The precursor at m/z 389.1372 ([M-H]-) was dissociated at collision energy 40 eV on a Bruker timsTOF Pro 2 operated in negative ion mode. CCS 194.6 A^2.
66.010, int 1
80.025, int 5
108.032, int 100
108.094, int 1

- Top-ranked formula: C20H18N6O3
- Annotated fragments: 108.032 C3H2N5-
- SMILES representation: Cc1cccc(Oc2cccc(NC(=O)CCc3nc(-c4nnc[nH]4)no3)c2)c1
